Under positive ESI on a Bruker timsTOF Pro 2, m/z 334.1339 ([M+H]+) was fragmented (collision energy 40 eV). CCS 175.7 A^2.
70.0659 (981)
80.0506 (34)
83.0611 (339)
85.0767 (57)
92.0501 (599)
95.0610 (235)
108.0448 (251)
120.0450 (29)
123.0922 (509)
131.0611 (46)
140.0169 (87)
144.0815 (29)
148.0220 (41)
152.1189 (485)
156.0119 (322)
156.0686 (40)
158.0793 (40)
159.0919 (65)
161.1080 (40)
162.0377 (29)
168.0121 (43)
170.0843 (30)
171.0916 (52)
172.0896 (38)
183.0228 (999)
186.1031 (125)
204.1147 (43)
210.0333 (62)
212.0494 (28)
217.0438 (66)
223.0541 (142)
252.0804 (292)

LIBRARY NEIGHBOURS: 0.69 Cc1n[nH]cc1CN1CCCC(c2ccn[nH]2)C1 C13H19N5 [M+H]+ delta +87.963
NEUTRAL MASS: 333.1259
CANDIDATE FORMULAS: C13H13F2N9 (+1.3 ppm), C15H19N5O2S (+2.0 ppm), C10H19F4N5OS (+5.9 ppm), C14H24Cl2F3N (+8.5 ppm); 56 CHNOPSFCl formulas within 10 ppm
FORMULA: C15H19N5O2S
GROUPS: secondary amine, sulfonamide, benzene ring, pyrazole
SMILES: Cc1cnn(CC(C)NCC2=Nc3ccccc3S(=O)(=O)N2)c1
NAME: 3-({[1-(4-methyl-1H-pyrazol-1-yl)propan-2-yl]amino}methyl)-2H-1lambda6,2,4-benzothiadiazine-1,1-dione
